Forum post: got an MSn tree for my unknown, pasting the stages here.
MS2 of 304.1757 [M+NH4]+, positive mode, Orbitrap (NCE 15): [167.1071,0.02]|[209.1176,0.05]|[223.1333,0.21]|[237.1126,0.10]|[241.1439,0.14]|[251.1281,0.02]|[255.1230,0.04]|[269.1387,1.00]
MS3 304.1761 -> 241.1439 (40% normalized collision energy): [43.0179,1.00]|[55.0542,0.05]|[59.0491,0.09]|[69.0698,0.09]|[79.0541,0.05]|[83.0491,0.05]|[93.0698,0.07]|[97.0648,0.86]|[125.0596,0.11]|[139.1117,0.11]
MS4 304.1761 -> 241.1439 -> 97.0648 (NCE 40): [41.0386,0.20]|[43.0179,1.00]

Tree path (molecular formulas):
C14H26NO6+ -(CH5NO2)-> C13H21O4+ -(C7H12O3)-> C6H9O+
Based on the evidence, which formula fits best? C14H22O6. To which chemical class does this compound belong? Fatty Acyls / Fatty alcohols. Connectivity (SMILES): CCC(C)(C(=O)CC1C(=O)OC(C)(O)C1C)C(=O)OC. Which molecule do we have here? methyl 2-ethyl-4-[(3R,4R,5S)-5-hydroxy-4,5-dimethyl-2-oxooxolan-3-yl]-2-methyl-3-oxobutanoate.
